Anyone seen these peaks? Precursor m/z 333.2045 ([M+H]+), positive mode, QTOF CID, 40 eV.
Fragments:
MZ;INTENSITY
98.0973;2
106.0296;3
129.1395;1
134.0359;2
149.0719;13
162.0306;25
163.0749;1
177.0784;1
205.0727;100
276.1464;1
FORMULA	C16H24N6O2
SMILES	CN1CCN(CCNC(=O)c2ccc3n[nH]c(=O)n3c2)CC1(C)C
NAME	3-oxo-N-[2-(3,3,4-trimethylpiperazin-1-yl)ethyl]-2H,3H-[1,2,4]triazolo[4,3-a]pyridine-6-carboxamide
